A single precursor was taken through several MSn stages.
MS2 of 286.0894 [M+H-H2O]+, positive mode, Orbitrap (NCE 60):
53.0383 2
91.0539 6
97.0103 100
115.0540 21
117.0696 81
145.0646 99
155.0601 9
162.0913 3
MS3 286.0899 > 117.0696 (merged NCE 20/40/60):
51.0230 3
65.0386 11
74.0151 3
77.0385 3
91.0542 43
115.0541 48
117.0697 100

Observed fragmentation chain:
C16H16NO2S+ -(C7H7NO2S)-> C9H9+
Molecular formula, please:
C16H17NO3S
Write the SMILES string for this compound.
O=C(Cc1cccs1)NCC1(O)CCOc2ccccc21
